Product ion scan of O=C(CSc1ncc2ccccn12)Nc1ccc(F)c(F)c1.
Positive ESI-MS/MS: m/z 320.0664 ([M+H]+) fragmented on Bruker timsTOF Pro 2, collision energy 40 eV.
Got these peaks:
Mz = [92.0506,105.0457,149.0175,150.0249];
intensity = [2.6,30.9,100.0,43.3];
annotation = ["","","","C7H6N2S+"]
CCS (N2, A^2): 172.5
